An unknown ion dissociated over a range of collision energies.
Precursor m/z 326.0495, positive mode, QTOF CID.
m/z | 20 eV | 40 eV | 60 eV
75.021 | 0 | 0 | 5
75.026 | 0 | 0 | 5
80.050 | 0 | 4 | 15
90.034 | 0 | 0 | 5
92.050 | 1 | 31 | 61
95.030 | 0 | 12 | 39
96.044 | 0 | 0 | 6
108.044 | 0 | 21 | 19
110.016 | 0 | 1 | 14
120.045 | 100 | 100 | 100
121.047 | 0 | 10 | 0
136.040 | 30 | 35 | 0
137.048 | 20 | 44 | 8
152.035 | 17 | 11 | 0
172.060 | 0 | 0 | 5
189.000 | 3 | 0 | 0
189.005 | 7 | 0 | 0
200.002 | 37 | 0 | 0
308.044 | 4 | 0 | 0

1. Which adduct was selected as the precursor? [M+H]+
2. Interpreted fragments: 136.040 C7H6NO2+, 120.045 C7H6NO+, 110.016 C6H3FO+, 108.044 C6H6NO+, 95.030 C6H4F+, 92.050 C6H6N+
3. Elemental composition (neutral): C14H12FNO5S
4. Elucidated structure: COc1ccc(F)cc1S(=O)(=O)Nc1ccc(C(=O)O)cc1
5. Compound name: 4-(5-fluoro-2-methoxybenzenesulfonamido)benzoic acid
